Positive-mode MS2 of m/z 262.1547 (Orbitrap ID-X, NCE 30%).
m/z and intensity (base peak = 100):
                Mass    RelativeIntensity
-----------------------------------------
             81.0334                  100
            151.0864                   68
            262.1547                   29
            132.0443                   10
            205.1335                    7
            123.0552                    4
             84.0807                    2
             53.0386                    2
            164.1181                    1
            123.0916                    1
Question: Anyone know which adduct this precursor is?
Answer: [M+H]+
Question: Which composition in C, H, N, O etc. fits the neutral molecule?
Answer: C14H19N3O2
Question: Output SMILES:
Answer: CCn1nc(C)c(C(=O)N(C)Cc2ccoc2)c1C
